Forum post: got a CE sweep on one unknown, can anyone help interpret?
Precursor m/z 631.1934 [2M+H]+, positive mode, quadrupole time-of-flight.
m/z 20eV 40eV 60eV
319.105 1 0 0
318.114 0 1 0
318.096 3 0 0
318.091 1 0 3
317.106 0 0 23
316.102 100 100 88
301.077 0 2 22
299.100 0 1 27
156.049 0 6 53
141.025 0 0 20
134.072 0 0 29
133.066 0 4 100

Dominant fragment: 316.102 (C17H18NO3S+) at low energy, 133.066 (C9H9O+) at high energy.
{"fragments": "316.102 C17H18NO3S+; 156.049 C7H10NOS+; 141.025 C6H7NOS+; 133.066 C9H9O+", "formula": "C17H17NO3S", "smiles": "CS(=O)c1ccc(NC(=O)C2CCOc3ccccc32)cc1"}
